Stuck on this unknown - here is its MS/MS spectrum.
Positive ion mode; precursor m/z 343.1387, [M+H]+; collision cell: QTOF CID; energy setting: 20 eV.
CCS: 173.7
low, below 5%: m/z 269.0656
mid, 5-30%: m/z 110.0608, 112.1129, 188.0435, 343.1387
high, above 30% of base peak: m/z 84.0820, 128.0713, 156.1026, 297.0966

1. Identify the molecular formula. C15H17F3N4O2
2. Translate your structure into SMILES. CCOC(=O)N1CCC(Nc2nc(C(F)(F)F)ccc2C#N)CC1
